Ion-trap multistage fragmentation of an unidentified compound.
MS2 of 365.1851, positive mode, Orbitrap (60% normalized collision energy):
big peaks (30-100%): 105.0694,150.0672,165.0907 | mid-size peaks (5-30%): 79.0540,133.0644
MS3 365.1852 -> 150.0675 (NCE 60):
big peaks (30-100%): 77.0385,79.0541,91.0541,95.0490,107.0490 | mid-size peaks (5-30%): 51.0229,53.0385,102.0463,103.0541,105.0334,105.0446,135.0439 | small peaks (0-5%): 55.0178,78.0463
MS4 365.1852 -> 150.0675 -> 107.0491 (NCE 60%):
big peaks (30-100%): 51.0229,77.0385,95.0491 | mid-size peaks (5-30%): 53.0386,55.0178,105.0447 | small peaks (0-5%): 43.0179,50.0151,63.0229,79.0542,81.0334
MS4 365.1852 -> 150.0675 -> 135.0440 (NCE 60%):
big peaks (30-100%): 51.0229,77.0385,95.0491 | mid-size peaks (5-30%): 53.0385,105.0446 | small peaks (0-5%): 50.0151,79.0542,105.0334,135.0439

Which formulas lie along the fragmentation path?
C22H25N2O3+ -(C13H15N2O)-> C9H10O2+ -(C2H3O)-> C7H7O+
C22H25N2O3+ -(C13H15N2O)-> C9H10O2+ -(CH3)-> C8H7O2+
{"adduct": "[M+H]+", "formula": "C22H24N2O3", "smiles": "COc1ccc(CCn2c(C)nc(=O)c(-c3ccccc3)c2C)cc1OC"}
